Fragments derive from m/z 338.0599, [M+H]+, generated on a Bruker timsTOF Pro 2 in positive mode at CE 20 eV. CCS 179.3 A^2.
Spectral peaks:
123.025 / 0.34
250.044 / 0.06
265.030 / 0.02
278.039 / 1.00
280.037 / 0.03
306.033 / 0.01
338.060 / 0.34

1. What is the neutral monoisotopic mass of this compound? 337.0517
2. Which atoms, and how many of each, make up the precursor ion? C16H14ClFNO4+
3. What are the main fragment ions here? 278.039 C14H10ClFNO2+, 250.044 C13H10ClFNO+, 123.025 C7H4FO+
4. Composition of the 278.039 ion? C14H10ClFNO2+
5. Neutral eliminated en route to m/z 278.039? C2H4O2
6. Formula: C16H13ClFNO4
7. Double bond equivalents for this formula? 10
8. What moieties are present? ester; amide; methoxy; benzene ring; aryl fluoride; aryl chloride
9. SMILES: COC(=O)COc1ccc(NC(=O)c2ccccc2F)cc1Cl
